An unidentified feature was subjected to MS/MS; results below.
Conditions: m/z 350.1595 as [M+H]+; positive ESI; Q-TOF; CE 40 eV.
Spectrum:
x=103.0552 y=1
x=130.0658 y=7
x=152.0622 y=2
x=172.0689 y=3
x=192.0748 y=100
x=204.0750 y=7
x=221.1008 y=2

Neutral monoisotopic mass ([M+H]+): 350.1595 - 1.0073 = 349.1522 Da
Accurate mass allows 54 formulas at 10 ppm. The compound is C17H18F3N5 (+2.3 ppm, 10 rings plus double bonds).
Main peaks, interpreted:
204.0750 C8H9F3N3+, loss of C9H10N2
192.0748 C7H9F3N3+, loss of C10H10N2
130.0658 C9H8N+, loss of C8H11F3N4
Rough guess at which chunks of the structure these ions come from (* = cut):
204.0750 *Cc1nnc2n1CC(C(F)(F)F)CC2
192.0748 *c1nnc2n1CC(C(F)(F)F)CC2
130.0658 *C(C)c1ccc(C#N)cc1
Record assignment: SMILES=CC(NCc1nnc2n1CC(C(F)(F)F)CC2)c1ccc(C#N)cc1; formula=C17H18F3N5
